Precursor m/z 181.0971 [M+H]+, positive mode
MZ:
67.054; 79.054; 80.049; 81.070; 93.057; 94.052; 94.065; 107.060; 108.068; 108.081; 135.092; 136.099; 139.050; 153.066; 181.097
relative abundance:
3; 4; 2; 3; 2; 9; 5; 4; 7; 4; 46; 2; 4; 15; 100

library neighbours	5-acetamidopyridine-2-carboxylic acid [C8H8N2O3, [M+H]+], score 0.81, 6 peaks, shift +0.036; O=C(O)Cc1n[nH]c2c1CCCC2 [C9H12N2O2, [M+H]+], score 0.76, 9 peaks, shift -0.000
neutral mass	180.0899
formula	C9H12N2O2
fragments	153.066 C7H9N2O2+, 135.092 C8H11N2+, 94.052 C5H6N2+
neutral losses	C2H4 (ethylene) to 153.066, CH2O2 (formic acid (or H2O + CO)) to 135.092
smiles	O=C([O-])C[n+]1c[nH]c2c1CCCC2
instrument	Orbitrap ID-X, MSn scans merged into one pseudo-MS2
collision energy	stepped or merged NCE 20/40/60
